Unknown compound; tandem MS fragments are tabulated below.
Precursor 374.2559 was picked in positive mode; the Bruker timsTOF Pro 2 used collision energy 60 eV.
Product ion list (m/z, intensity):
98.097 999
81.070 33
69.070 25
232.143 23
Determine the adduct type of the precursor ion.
[M+H]+
Monoisotopic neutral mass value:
373.2478
Loss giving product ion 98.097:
C14H20N4O2
What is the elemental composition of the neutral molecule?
C20H31N5O2
Ring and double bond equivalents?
8
Groups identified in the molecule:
amide, tertiary amine, piperidine, morpholine, pyrimidine
Structure, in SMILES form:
CC1CN(C(C)C(=O)N2CCC(c3nccc(N4CCOCC4)n3)CC2)C1
